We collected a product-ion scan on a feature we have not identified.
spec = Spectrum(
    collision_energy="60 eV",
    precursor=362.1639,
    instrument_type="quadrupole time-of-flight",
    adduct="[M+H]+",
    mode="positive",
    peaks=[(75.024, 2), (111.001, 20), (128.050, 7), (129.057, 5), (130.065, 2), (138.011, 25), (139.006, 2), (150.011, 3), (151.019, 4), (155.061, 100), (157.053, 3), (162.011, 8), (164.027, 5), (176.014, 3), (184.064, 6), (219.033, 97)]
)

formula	C19H24ClN3O2
smiles	CCOCC1CCCN(C(=O)c2nn(-c3ccccc3Cl)cc2C)C1
